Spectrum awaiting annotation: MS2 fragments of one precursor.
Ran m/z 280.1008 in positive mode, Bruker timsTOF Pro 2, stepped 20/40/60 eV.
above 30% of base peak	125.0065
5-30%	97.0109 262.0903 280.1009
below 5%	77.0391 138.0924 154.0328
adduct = [M+H]+
neutral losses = H2O (water) to 262.0903
formula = C14H17NO3S
smiles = Cc1cscc1C(=O)N1CCC2(CC1)CC2C(=O)O
name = 6-(4-methylthiophene-3-carbonyl)-6-azaspiro[2.5]octane-1-carboxylic acid
